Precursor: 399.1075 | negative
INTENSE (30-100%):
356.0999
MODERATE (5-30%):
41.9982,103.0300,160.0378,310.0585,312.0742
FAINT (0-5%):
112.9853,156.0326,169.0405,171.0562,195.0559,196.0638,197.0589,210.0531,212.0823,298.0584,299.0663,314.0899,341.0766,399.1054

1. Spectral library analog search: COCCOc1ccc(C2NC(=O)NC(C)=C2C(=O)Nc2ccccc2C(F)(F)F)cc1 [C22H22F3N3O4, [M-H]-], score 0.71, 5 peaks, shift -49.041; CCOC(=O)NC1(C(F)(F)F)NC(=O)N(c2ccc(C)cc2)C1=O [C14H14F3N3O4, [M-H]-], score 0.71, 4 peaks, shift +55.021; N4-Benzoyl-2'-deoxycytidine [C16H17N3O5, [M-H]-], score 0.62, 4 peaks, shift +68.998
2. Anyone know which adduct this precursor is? [M-H]-
3. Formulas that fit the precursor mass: C20H15F3N4O2 (+0.2 ppm), C22H21FO4S (+0.8 ppm), C17H24F4O2S2 (-1.5 ppm), C16H24Cl2F2N2O3 (+3.9 ppm); 94 CHNOPSFCl formulas within 5 ppm
4. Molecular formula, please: C20H15F3N4O2
5. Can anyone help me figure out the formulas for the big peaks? 356.0999 C19H13F3N3O-, 312.0742 C17H9F3N3-, 310.0585 C17H7F3N3-, 212.0823 C12H10N3O-, 195.0559 C12H7N2O-, 160.0378 C7H5F3N-, 103.0300 C6H3N2-, 41.9982 CNO-
6. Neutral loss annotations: CHNO (isocyanic acid) to 356.0999
7. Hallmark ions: 41.9982 = cyanate
8. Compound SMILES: CC(=O)C1=C(C)N(c2cccc(C(F)(F)F)c2)C(=O)NC1c1ccc(C#N)nc1
9. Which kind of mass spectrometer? Orbitrap ID-X, MSn scans merged into one pseudo-MS2
10. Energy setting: merged NCE 15/20/40/60
